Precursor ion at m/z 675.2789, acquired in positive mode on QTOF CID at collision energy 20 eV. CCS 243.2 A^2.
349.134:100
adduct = [2M+Na]+
formula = C16H20F2N2O3
precursor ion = C32H40F4N4NaO6+
